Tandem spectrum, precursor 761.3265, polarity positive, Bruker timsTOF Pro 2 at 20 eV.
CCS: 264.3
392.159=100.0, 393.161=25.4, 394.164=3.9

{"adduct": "[2M+Na]+", "formula": "C20H23N3O4"}
